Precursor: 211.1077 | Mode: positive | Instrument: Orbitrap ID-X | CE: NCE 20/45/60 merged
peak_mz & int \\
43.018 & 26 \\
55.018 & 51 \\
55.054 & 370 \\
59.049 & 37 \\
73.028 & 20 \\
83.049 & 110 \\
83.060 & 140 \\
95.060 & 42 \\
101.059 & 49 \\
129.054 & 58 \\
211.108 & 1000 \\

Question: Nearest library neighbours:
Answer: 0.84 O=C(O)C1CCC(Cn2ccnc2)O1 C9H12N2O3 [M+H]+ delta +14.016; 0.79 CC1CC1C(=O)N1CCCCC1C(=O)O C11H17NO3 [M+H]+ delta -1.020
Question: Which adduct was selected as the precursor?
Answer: [M+H]+
Question: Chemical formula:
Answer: C10H14N2O3
Question: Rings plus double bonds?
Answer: 5
Question: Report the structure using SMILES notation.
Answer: Cn1cc(C2OCCCC2C(=O)O)cn1
